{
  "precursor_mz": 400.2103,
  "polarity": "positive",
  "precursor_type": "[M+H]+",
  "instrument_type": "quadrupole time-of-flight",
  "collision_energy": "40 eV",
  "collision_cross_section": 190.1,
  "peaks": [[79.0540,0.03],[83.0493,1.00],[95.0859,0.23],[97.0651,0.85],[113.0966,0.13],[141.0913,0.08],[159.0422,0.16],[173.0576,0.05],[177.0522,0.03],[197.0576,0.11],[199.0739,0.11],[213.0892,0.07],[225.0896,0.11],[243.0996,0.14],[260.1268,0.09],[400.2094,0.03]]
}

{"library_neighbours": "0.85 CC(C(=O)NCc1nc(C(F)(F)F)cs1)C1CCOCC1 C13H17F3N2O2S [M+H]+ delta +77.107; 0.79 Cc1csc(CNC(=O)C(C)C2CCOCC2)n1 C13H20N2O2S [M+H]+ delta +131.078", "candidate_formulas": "C13H31Cl2N9O (+0.4 ppm), C21H28F3NO3 (+2.2 ppm), C11H29N9O5S (+4.5 ppm); 66 CHNOPSFCl formulas within 10 ppm", "formula": "C21H28F3NO3", "smiles": "CC(C(=O)NCC1(c2cccc(C(F)(F)F)c2)CCOCC1)C1CCOCC1"}
